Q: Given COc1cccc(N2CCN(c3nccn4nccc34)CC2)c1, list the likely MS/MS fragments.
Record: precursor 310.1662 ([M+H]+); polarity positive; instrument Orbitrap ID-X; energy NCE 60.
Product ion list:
56.049 3 C3H6N+
93.044 4
106.040 3
107.060 6
107.073 3 C7H9N+
119.073 4 C8H9N+
132.055 6 C7H6N3+
133.051 3 C6H5N4+
134.060 3 C8H8NO+
134.071 21
135.068 5
136.050 3
144.055 2 C8H6N3+
150.091 7 C9H12NO+
161.082 100 C8H9N4+
187.098 18 C10H11N4+
